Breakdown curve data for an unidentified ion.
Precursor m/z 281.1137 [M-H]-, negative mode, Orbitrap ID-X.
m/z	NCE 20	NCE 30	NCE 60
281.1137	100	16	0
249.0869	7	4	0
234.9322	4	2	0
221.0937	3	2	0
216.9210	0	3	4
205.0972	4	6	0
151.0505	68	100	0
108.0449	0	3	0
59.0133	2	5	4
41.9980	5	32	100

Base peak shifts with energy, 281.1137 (C13H17N2O5-) first, then 41.9980 (CNO-) at the top of the ramp.
FRAGMENTS: 151.0505 C7H7N2O2-, 41.9980 CNO-
FORMULA: C13H18N2O5
SMILES: COCC(C)(CC(=O)O)NC(=O)c1ccc(=O)n(C)c1
